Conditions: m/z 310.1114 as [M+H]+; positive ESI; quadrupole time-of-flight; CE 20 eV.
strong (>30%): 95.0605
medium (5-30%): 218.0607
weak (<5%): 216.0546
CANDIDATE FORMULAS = C15H17ClFN3O (-1.0 ppm), C8H14ClF2N9 (+4.0 ppm), C10H19F4NO3S (+6.3 ppm), C13H22ClFNO2P (-6.3 ppm), C7H18ClF2N5O4 (+8.4 ppm); 42 CHNOPSFCl formulas within 10 ppm
FORMULA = C15H17ClFN3O
PRECURSOR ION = C15H18ClFN3O+
FRAGMENTS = 95.0605 C5H7N2+
GROUPS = tertiary amine, benzene ring, morpholine, pyrazole, aryl fluoride, aryl chloride
SMILES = Cc1n[nH]cc1CN1CCOC(c2ccc(F)c(Cl)c2)C1
